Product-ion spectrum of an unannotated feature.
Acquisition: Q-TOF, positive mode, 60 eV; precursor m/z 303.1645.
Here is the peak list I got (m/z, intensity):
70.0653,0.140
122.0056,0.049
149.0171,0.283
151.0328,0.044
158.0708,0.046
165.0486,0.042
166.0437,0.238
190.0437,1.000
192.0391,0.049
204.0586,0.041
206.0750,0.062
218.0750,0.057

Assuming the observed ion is [M+H]+, M is 303.1645 - 1.0073 = 302.1572 Da.
A 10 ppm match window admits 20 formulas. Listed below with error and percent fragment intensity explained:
C11H25F2N2O3P +0.5 ppm, 91%
C10H21F3N4O3 +2.1 ppm, 87%
C16H22N4S +2.3 ppm, 98%
C15H24ClFN2O +3.7 ppm, 93%
C14H24FN2O2P +4.2 ppm, 93%
Formula C16H22N4S matches the most product ion signal (+2.3 ppm, 8 rings plus double bonds).
MS2 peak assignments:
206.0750 C10H12N3S+, loss of C6H11N
190.0437 C9H8N3S+, loss of C7H15N
166.0437 C7H8N3S+, loss of C9H15N
149.0171 C7H5N2S+, loss of C9H18N2
70.0653 C4H8N+, loss of C12H15N3S; pyrrolinium (proline/pyrrolidine immonium)
Which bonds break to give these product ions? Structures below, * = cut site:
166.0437 *Nc1ncnc2c(C)csc12
149.0171 *c1ncnc2c(C)csc12
70.0653 *C1CCN(*)C1
Result: 1-cyclopentyl-N-{7-methylthieno[3,2-d]pyrimidin-4-yl}pyrrolidin-3-amine | C16H22N4S | Cc1csc2c(NC3CCN(C4CCCC4)C3)ncnc12
Stereochemistry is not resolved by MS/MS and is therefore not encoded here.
